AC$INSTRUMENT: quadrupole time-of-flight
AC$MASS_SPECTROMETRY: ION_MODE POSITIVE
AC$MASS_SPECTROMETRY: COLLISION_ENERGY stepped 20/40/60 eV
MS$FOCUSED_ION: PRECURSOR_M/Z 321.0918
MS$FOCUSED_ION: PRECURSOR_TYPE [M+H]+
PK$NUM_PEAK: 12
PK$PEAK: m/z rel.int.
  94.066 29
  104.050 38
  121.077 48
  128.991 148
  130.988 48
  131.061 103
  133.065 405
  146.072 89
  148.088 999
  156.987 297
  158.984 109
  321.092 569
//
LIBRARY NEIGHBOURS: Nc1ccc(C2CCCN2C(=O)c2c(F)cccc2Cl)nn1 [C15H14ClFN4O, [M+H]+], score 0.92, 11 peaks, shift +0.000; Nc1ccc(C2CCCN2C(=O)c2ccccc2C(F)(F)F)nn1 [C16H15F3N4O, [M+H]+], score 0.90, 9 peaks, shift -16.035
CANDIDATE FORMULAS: C12H17FN2O5S (+0.9 ppm), C15H14ClFN4O (+1.6 ppm), C12H15ClF2N4O2 (-2.0 ppm), C12H14F2N2O6 (+7.9 ppm); 79 CHNOPSFCl formulas within 10 ppm
FORMULA: C15H14ClFN4O
SMILES: Nc1ccc(C2CCCN2C(=O)c2ccc(F)cc2Cl)nn1
